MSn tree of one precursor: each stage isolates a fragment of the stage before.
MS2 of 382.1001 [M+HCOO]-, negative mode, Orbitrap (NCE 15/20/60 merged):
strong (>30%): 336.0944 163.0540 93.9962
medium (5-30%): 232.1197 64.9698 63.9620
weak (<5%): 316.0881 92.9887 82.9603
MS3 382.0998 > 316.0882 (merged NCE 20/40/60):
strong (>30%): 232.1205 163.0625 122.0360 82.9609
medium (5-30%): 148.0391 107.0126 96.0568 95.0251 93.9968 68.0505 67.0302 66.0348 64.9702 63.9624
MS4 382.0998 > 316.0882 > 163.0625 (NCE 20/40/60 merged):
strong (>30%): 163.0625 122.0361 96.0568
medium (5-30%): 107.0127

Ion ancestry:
C12H18F2N5O5S- -(CH3FO2)-> C11H15FN5O3S- -(C4H8FNO2S)-> C7H7N4O-
{"formula": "C11H17F2N5O3S", "smiles": "c1(C(F)F)c(NC(=O)N2CCC(S(=O)(=O)NC)C2)cnn1C"}
